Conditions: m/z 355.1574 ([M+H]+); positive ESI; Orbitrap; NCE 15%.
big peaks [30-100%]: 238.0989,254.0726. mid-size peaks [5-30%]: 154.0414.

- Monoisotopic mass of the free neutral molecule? 354.1499
- Which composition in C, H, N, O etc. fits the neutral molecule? C21H23ClN2O
- How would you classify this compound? Indoles and derivatives / Indoles
- Can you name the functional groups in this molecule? amide; benzene ring; indole; aryl chloride
- Structure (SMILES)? CC(C)CC(=O)NCC(c1ccccc1Cl)c1c[nH]c2ccccc12
